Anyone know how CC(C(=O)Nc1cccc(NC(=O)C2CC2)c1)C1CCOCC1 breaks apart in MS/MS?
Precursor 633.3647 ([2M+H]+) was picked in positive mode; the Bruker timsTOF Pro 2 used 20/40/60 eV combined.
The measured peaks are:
Ion m/z	int	ion
83.0493	19.7	C5H7O+
97.0658	15.7	C6H9O+
141.0914	26.3	C8H13O2+
170.0857	7.5	C11H10N2+
177.1024	99.0	C10H13N2O+
317.1868	100.0	C18H25N2O3+
CCS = 243.8
